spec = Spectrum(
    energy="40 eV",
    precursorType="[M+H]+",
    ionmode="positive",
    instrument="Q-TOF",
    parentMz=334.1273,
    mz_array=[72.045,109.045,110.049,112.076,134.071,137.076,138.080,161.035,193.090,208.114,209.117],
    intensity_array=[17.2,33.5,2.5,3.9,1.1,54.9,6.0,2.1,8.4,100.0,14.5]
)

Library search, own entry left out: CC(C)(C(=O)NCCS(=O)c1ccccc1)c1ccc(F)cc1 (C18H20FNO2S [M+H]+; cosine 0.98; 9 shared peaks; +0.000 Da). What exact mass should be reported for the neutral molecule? 333.1199. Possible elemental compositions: C18H20FNO2S (+0.4 ppm), C18H17F2NO3 (+7.1 ppm), C18H15N5O2 (-7.7 ppm), C9H17FN9O2P (-8.0 ppm); 60 CHNOPSFCl formulas within 10 ppm. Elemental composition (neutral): C18H20FNO2S. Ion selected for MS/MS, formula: C18H21FNO2S+. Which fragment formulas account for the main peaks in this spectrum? 208.114 C12H15FNO+, 137.076 C9H10F+, 109.045 C7H6F+. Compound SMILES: CC(C)(C(=O)NCCS(=O)c1ccccc1)c1ccccc1F. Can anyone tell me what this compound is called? N-[2-(benzenesulfinyl)ethyl]-2-(2-fluorophenyl)-2-methylpropanamide.
